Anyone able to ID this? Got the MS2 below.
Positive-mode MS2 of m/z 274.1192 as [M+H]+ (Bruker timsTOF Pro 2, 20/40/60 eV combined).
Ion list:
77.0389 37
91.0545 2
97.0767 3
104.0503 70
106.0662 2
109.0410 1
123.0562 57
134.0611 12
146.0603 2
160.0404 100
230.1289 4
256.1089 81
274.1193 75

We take [M+H]+, so the intact neutral weighs 274.1192 - 1.0073 = 273.1119 Da.
Candidates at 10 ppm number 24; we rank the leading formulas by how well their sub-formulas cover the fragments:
C14H15N3O3 +2.1 ppm, 100%
C8H16N7O2P +5.9 ppm, 100%
C9H16ClN7O +5.3 ppm, 98%
C11H16FN3O4 -2.1 ppm, 73%
Tie-break: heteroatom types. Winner C14H15N3O3 (+2.1 ppm, RDBE 9); runner-up C8H16N7O2P needs more element kinds.
Subformula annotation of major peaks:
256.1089 C14H14N3O2+, loss of water (H2O)
230.1289 C13H16N3O+, loss of carbon dioxide (CO2)
160.0404 C9H6NO2+, loss of C5H10N2O
134.0611 C8H8NO+, loss of C6H8N2O2
123.0562 C6H7N2O+, loss of C8H9NO2
104.0503 C7H6N+, loss of C7H10N2O3
97.0767 C5H9N2+, loss of C9H7NO3
77.0389 C6H5+, loss of C8H11N3O3; phenyl
Substructure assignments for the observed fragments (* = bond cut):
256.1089 *C(=O)c1cc(C)ccc1NC(=O)c1cc(C)nn1C
230.1289 *c1cc(C)ccc1NC(=O)c1cc(C)nn1C
160.0404 *C(=O)Nc1ccc(C)cc1C(*)=O
123.0562 *C(=O)c1cc(C)nn1C
Correct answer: Cc1ccc(NC(=O)c2cc(C)nn2C)c(C(=O)O)c1 with formula C14H15N3O3
